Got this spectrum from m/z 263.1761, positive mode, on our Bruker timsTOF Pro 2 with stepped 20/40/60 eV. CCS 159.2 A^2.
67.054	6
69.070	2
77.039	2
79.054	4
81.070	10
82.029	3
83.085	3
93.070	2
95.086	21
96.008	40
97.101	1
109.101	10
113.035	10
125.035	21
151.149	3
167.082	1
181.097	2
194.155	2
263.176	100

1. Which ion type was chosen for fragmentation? [M+H]+
2. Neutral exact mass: 262.1681
3. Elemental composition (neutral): C15H22N2O2
4. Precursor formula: C15H23N2O2+
5. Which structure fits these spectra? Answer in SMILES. O=C(c1ccon1)N1CCCC2(CCCCCC2)C1
